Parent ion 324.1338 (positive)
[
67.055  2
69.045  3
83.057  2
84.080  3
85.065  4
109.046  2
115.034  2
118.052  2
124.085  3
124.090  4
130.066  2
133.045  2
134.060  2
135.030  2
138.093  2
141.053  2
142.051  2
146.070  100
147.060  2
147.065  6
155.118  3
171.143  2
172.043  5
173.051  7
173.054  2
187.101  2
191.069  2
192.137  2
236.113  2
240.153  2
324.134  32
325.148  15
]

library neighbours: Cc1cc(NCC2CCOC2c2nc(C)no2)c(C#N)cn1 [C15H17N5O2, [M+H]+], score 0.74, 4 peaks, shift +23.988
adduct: [M+Na]+
candidate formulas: C13H26ClF2NS (+1.1 ppm), C10H21F2N3O5 (-1.2 ppm), C14H16FN7 (-1.8 ppm), C13H20F5NO (-6.4 ppm), C13H23ClF3NO (+8.5 ppm); 30 CHNOPSFCl formulas within 10 ppm
formula: C14H16FN7
precursor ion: C14H16FN7Na+
fragments: 146.070 C6H9N3Na+
diagnostic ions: 109.046 = fluorobenzyl
groups: secondary amine; benzene ring; pyrazole; aryl fluoride
smiles: Fc1ccc(C)cc1-n1nnnc1CNCCn1cccn1
name: {[1-(2-fluoro-5-methylphenyl)-1H-1,2,3,4-tetrazol-5-yl]methyl}[2-(1H-pyrazol-1-yl)ethyl]amine
instrument: Bruker timsTOF Pro 2
collision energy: stepped 20/40/60 eV
ccs: 177.4
